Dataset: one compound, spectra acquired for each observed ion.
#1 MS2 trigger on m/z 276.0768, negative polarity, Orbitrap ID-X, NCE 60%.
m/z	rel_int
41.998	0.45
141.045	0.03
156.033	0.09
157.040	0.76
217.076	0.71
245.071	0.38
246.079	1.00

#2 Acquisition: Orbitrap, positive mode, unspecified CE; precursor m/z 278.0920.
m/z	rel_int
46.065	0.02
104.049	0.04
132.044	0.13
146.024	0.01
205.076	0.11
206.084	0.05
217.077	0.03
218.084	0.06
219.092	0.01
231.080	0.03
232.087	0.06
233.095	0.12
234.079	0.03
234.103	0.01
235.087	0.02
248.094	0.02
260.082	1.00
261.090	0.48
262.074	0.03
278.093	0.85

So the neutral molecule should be 277.0841 from 276.0768 as [M-H]-; 277.0847 from 278.0920 as [M+H]+.
Question: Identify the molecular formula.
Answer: C16H11N3O2
Question: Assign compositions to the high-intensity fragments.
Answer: from the [M-H]- precursor, 246.079 C16H10N2O-; 245.071 C16H9N2O-; 217.076 C15H9N2-
Question: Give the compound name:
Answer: INDIRUBIN-3'-MONOXIME
Question: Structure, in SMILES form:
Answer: O=Nc1c(-c2c(O)[nH]c3ccccc23)[nH]c2ccccc12
